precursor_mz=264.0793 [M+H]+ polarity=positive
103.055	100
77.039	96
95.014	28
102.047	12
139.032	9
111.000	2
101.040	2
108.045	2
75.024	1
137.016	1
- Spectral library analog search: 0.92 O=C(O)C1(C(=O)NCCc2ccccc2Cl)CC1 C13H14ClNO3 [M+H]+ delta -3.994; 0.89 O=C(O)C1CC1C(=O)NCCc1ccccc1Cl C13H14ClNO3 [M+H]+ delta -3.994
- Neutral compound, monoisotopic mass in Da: 263.0713
- Formula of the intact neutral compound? C14H14ClNO2
- Product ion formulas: 139.032 C8H8Cl+; 103.055 C8H7+; 102.047 C8H6+; 95.014 C5H3O2+; 77.039 C6H5+
- Give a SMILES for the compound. CC(c1ccc(Cl)cc1)N(C)C(=O)c1ccoc1
- Instrument: Bruker timsTOF Pro 2
- Collision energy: 60 eV
- CCS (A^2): 159.5
